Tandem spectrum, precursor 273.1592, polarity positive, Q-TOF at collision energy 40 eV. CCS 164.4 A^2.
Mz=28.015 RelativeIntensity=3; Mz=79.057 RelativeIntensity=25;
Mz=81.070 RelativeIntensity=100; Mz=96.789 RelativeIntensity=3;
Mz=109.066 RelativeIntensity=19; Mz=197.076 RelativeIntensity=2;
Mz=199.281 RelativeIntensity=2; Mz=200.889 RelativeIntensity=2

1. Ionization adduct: [M+H-NH3]+
2. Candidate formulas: C11H24ClN7 (+1.0 ppm), C16H23N3O2 (-1.9 ppm), C11H23F4N3O (+2.6 ppm), C14H22F3N3 (+6.5 ppm), C15H28ClNO2 (-8.2 ppm); 10 CHNOPSFCl formulas within 10 ppm
3. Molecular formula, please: C16H23N3O2
4. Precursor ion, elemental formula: C16H21N2O2+
5. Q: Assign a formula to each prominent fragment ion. 109.066 C7H9O+; 81.070 C6H9+
6. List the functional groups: amide; pyridine
7. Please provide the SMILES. CC(C)c1ccc(C(=O)NC2CCCCC2C(N)=O)nc1
8. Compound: N-(2-carbamoylcyclohexyl)-5-(propan-2-yl)pyridine-2-carboxamide
